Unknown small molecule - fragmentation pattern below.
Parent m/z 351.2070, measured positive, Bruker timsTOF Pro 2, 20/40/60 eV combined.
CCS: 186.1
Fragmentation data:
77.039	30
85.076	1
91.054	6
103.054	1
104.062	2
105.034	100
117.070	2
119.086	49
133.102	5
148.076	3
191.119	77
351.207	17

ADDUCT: [M+H]+
NEUTRAL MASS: 350.1994
PRECURSOR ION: C22H27N2O2+
FRAGMENTS: 191.119 C11H15N2O+; 119.086 C9H11+; 105.034 C7H5O+; 91.054 C7H7+; 77.039 C6H5+
DIAGNOSTIC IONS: 105.034 = benzoyl, 91.054 = benzyl/tropylium, 77.039 = phenyl
FORMULA: C22H26N2O2
RDBE: 11
GROUPS: amide; benzene ring; piperazine
SMILES: c1(C)cc(C)ccc1CCC(=O)N1CCN(C(=O)c2ccccc2)CC1
